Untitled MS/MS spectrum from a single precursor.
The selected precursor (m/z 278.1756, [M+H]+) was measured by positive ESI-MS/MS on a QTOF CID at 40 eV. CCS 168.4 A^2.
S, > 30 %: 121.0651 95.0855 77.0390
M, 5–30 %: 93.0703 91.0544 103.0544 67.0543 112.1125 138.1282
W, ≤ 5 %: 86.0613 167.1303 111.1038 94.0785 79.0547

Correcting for [M+H]+, the parent compound comes out at 278.1756 - 1.0073 = 277.1683 Da.
Against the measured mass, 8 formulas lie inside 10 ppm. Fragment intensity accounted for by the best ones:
C9H23N7OS -0.6 ppm, 37%
C16H23NO3 +1.9 ppm, 97%
C10H24N5O2P +5.6 ppm, 37%
C14H20FN5 -7.0 ppm, 57%
Best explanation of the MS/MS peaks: C16H23NO3 (+1.9 ppm, RDBE 6).
Which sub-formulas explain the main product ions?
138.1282 C9H16N+, loss of C7H8O3
121.0651 C8H9O+, loss of C8H15NO2
112.1125 C7H14N+, loss of C9H10O3
103.0544 C8H7+, loss of C8H17NO3
95.0855 C7H11+, loss of C9H13NO3
93.0703 C7H9+, loss of C9H15NO3
91.0544 C7H7+, loss of C9H17NO3
77.0390 C6H5+, loss of C10H19NO3; phenyl
67.0543 C5H7+, loss of C11H17NO3
Fragment-to-structure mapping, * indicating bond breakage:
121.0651 *C(C)Oc1ccccc1
112.1125 *NCC1CCCCC1*
95.0855 *CC1CCCCC1*
93.0703 *CC1CCCCC1*
Name: N-[(2-hydroxycyclohexyl)methyl]-2-phenoxypropanamide; Formula: C16H23NO3; SMILES: CC(Oc1ccccc1)C(=O)NCC1CCCCC1O
